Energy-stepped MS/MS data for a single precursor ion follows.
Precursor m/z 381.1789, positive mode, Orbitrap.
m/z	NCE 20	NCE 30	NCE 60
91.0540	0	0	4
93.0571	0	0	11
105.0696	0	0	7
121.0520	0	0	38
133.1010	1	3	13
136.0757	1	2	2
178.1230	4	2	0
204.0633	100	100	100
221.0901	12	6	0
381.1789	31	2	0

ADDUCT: [M+H]+
FRAGMENTS: 221.0901 C9H12F3N2O+; 204.0633 C9H9F3NO+; 133.1010 C10H13+; 121.0520 C7H7NO+; 93.0571 C6H7N+
FORMULA: C20H23F3N2O2
SMILES: c1nc(C(C)NC(=O)Cc2ccc(C(C)C)cc2)ccc1OCC(F)(F)F
